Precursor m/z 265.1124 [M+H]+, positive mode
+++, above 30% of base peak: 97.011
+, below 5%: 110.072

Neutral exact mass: 264.1045. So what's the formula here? C12H16N4OS. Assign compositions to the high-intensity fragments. 97.011 C5H5S+. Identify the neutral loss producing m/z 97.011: C7H12N4O. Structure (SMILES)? c1ccsc1CN1CCOC(c2nncn2C)C1. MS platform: Bruker timsTOF Pro 2. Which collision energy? 40 eV. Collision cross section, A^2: 156.0.
